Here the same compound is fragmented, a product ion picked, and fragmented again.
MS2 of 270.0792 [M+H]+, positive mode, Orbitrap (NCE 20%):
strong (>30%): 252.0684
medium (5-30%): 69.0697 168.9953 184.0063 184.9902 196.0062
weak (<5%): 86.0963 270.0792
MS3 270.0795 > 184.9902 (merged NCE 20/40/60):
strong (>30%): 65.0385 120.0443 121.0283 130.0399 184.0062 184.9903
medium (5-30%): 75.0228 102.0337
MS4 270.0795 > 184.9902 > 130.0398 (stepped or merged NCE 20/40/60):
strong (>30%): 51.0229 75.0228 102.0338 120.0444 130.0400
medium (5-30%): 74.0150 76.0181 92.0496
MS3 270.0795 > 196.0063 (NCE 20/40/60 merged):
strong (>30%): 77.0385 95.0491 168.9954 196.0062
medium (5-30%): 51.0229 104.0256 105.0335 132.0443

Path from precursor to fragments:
C12H16NO4S+ -(C5H11N)-> C7H5O4S+
C12H16NO4S+ -(C4H10O)-> C8H6NO3S+
Determine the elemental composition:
C12H15NO4S
Any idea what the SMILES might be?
C1CCCN(S(=O)(=O)c2ccccc2C(=O)O)C1
